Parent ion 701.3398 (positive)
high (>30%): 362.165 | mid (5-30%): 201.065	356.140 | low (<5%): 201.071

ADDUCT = [2M+Na]+
NEUTRAL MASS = 339.1758
FORMULA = C17H23F2N3O2
SMILES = CC(=O)N1CCCN(C(=O)NCC(C)c2ccc(F)c(F)c2)CC1
INSTRUMENT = Bruker timsTOF Pro 2
COLLISION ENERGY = 40 eV
CCS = 252.2
